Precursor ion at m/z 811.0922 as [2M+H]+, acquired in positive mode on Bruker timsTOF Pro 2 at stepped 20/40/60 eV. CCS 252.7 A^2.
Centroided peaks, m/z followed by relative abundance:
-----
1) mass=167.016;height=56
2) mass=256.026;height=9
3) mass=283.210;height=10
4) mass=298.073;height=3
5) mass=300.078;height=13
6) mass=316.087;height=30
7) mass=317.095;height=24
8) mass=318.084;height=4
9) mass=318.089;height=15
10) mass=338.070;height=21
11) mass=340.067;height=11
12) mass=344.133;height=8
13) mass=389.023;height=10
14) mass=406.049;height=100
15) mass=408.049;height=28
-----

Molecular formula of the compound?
C17H15ClF3NO3S
Can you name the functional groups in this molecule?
amide; alcohol; benzene ring; thiophene; trifluoromethyl; aryl chloride
Structure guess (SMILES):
O=C(NC(CO)c1ccc(Cl)cc1C(F)(F)F)c1cc2c(s1)CCOC2
Identify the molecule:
N-{1-[4-chloro-2-(trifluoromethyl)phenyl]-2-hydroxyethyl}-4H,6H,7H-thieno[3,2-c]pyran-2-carboxamide
